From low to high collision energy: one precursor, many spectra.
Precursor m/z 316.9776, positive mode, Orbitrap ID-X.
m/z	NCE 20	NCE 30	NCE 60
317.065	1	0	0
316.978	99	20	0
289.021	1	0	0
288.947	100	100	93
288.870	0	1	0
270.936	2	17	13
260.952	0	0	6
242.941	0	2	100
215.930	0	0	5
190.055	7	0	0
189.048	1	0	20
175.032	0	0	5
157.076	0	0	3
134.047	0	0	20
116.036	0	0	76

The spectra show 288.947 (C8H6IN2O2+) as the strongest signal at low energy, with 242.941 (C7H4IN2+) taking its place at high energy.
- Adduct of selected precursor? [M+H]+
- Major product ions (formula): 288.947 C8H6IN2O2+, 270.936 C8H4IN2O+, 242.941 C7H4IN2+, 134.047 C7H6N2O+, 116.036 C7H4N2+
- Formula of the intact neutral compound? C10H9IN2O2
- 2D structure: CCOC(=O)c1cccn2c(I)cnc12
- Compound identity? ethyl 3-iodoimidazo[1,2-a]pyridine-8-carboxylate
